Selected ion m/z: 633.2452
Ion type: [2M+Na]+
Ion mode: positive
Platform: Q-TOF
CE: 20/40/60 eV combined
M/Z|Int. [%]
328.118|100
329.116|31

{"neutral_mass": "305.1277", "formula": "C17H15N5O", "precursor_ion": "C34H30N10NaO2+", "fragments": "328.118 C17H15N5NaO+", "smiles": "CCn1c(NC(=O)c2n[nH]c3ccccc23)nc2ccccc21"}
